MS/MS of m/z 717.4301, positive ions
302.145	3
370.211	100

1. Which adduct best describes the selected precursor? [2M+Na]+
2. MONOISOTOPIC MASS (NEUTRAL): 347.2209
3. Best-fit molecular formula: C19H29N3O3
4. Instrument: Bruker timsTOF Pro 2
5. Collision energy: 20/40/60 eV combined
6. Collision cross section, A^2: 271.9
